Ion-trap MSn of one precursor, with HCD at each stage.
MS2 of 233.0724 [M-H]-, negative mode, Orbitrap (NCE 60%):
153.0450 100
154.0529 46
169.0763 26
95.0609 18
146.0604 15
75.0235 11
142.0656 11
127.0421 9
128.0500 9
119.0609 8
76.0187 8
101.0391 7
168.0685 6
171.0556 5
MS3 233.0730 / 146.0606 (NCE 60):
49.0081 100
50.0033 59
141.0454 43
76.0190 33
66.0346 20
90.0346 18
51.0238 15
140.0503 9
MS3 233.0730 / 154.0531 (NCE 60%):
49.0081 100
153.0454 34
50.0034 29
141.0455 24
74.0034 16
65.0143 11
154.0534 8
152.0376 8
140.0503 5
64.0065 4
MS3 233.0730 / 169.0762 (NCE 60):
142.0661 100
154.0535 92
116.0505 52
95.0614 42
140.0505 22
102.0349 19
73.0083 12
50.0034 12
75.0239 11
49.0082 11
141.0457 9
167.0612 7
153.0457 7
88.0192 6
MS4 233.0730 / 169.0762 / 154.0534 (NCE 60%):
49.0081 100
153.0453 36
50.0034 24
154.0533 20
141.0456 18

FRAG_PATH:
C12H10FN2O2-, minus C2H4FO2 gives C10H6N2-
C12H10FN2O2-, minus CHFO2 gives C11H9N2-, minus CH3 gives C10H6N2-
formula: C12H11FN2O2
smiles: Cc1cc(C)n(-c2ccc(C(=O)O)cc2F)n1
